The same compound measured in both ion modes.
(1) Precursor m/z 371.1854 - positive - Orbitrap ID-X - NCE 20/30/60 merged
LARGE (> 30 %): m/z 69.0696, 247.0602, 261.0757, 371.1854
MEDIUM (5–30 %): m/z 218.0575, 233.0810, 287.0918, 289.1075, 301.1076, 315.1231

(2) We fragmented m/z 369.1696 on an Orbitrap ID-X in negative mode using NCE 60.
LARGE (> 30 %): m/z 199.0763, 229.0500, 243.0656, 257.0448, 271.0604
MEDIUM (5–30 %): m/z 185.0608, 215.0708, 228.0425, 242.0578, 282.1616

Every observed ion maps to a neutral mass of 370.1781 from 371.1854 as [M+H]+, 370.1769 from 369.1696 as [M-H]-.
Formula: C22H26O5
Fragments: from the [M+H]+ precursor, 315.1231 C18H19O5+; 261.0757 C14H13O5+; 247.0602 C13H11O5+; 218.0575 C12H10O4+; 69.0696 C5H9+
Name: Furaquinocin C
Smiles: COC1=C(C)C(=O)c2c(cc(O)c3c2OC(C)C3(C)CCC=C(C)C)C1=O
